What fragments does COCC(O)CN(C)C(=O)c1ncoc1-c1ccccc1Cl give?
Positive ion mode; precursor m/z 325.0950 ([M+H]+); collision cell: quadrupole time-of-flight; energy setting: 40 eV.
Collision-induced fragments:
**STRONG (above 30% of base peak)** 206.0010 / 150.0112 / 178.0062
**MEDIUM (5-30%)** 138.9949 / 123.0000
**WEAK (below 5%)** 71.0493 / 143.0366
CCS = 166.3
